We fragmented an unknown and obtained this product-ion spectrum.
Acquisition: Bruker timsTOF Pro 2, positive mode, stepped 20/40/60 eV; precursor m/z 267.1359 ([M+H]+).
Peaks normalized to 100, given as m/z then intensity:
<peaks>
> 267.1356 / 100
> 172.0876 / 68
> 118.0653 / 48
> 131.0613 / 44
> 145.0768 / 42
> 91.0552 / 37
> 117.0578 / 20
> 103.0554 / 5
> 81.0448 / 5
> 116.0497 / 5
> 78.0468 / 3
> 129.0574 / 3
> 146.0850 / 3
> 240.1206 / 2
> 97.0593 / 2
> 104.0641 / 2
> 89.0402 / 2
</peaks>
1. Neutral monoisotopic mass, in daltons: 266.1280
2. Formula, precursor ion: C14H15N6+
3. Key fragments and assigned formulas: 172.0876 C10H10N3+, 118.0653 C8H8N+, 117.0578 C8H7N+, 116.0497 C8H6N+, 103.0554 C8H7+, 91.0552 C7H7+, 81.0448 C4H5N2+
4. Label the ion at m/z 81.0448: C4H5N2+
5. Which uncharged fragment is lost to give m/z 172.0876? C4H5N3
6. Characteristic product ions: 91.0552 = benzyl/tropylium
7. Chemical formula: C14H14N6
8. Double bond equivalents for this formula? 11
9. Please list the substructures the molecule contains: benzene ring
10. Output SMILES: N(Cc1ccc(-n2cncn2)c(C)c1)c1cnccn1
